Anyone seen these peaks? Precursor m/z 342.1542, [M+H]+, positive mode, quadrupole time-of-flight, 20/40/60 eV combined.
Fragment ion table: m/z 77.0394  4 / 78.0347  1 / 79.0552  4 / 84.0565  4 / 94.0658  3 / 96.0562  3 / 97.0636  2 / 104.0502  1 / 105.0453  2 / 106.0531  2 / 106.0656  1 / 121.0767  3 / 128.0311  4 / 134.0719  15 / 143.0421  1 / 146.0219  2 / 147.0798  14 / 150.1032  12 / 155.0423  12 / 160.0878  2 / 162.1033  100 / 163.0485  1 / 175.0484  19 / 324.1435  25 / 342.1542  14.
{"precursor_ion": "C15H19F3N5O+", "fragments": "324.1435 C15H17F3N5+, 175.0484 C7H6F3N2+, 128.0311 C6H4F2N+, 84.0565 C3H6N3+", "formula": "C15H18F3N5O", "rdbe": "8", "groups": "alcohol, aniline nitrogen, pyridine, trifluoromethyl", "smiles": "Cc1nnc(C2CC(O)C(CNc3cccc(C(F)(F)F)n3)C2)[nH]1"}
